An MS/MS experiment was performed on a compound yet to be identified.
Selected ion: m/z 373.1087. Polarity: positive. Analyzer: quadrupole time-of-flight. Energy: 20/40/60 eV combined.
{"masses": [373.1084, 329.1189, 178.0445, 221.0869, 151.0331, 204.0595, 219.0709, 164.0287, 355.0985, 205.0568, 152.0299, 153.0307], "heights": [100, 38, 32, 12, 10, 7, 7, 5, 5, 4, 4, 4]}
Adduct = [M+H]+
Formula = C16H16N6O3S
Smiles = Cn1nc(C(=O)O)cc1C(=O)N1CCN(c2ncnc3ccsc23)CC1
Name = 1-methyl-5-(4-{thieno[3,2-d]pyrimidin-4-yl}piperazine-1-carbonyl)-1H-pyrazole-3-carboxylic acid
